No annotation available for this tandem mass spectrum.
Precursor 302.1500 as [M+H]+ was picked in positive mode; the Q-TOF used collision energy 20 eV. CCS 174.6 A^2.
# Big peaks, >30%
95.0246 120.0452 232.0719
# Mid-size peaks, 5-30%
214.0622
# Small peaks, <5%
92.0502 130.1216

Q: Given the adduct [M+H]+, what is the neutral mass? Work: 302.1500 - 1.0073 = 301.1427 Da.
Within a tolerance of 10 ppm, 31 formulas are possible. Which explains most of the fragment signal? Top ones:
C16H19N3O3 +0.3 ppm, 100%
C9H19N9OS -2.0 ppm, 100%
C11H20ClN7O +3.1 ppm, 100%
Result: C16H19N3O3 (+0.3 ppm, RDBE 9). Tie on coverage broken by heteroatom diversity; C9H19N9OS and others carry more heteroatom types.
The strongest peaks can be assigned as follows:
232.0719 C11H10N3O3+, loss of C5H10
214.0622 C11H8N3O2+, loss of C5H12O
120.0452 C7H6NO+, loss of C9H14N2O2
95.0246 C4H3N2O+, loss of C12H17NO2
Matched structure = 3-[1-(pentan-3-yl)-1H-pyrazole-5-amido]benzoic acid, C16H19N3O3, CCC(CC)n1nccc1C(=O)Nc1cccc(C(=O)O)c1
